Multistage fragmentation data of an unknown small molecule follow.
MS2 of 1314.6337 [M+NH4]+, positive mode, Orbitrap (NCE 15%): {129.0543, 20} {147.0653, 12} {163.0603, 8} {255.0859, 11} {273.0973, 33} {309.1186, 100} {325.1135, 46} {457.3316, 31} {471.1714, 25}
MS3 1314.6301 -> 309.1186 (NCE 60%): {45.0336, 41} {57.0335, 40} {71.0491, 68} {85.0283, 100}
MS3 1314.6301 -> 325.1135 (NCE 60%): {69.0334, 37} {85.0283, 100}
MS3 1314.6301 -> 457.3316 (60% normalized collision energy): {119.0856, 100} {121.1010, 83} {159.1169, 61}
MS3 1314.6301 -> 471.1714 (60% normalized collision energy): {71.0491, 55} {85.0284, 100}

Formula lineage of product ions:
C60H100NO30+ -(C48H79NO21)-> C12H21O9+
C60H100NO30+ -(C48H79NO20)-> C12H21O10+
Formula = C60H96O30
Class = Prenol lipids / Terpene glycosides
Smiles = CC1OC(OC2C(CO)OC(OCC3OC(OC(=O)C45CCC(C)(C)CC4C4=CCC6C7(C)CC(O)C(OC8OC(CO)C(O)C(O)C8O)C(C)(C(=O)O)C7CCC6(C)C4(C)CC5)C(OC4OC(CO)C(O)C(O)C4O)C(O)C3O)C(O)C2O)C(O)C(O)C1O
